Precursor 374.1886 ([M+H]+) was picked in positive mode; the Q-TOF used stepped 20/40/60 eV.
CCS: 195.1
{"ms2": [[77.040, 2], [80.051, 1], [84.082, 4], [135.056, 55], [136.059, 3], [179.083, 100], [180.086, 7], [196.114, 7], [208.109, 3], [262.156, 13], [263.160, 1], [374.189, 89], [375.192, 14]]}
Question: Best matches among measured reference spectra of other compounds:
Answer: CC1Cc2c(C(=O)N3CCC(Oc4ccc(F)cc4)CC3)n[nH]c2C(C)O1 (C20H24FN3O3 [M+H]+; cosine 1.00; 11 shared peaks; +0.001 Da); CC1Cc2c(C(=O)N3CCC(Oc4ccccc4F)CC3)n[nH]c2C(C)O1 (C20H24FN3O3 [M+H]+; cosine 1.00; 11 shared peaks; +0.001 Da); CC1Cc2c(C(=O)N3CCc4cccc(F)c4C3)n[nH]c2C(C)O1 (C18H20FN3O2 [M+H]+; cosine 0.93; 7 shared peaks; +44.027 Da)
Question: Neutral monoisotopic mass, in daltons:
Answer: 373.1802
Question: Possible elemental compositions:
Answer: C14H30Cl2FN5O (+0.5 ppm), C13H24FN9OS (+1.3 ppm), C20H24FN3O3 (+3.1 ppm), C13H21F2N9O2 (+7.2 ppm); 68 CHNOPSFCl formulas within 10 ppm
Question: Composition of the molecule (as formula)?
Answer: C20H24FN3O3
Question: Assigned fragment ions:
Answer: 196.114 C11H15FNO+, 84.082 C5H10N+
Question: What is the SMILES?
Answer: CC1Cc2c(C(=O)N3CCC(Oc4cccc(F)c4)CC3)n[nH]c2C(C)O1
